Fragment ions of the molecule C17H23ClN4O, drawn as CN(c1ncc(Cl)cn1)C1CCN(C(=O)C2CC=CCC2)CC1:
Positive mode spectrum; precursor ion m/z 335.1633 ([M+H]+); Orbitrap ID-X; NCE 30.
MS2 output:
x = [56.0491,81.0694,84.0803,109.0643,136.0864,144.0319,150.0909,192.1379,227.1057,335.1612]
intensity = [4,24,100,3,2,3,10,12,15,13]
ion = ["C3H6N+","C6H9+","C5H10N+","C7H9O+","C7H10N3+","C5H7ClN3+","C9H12NO+","C12H18NO+","C10H16ClN4+",""]
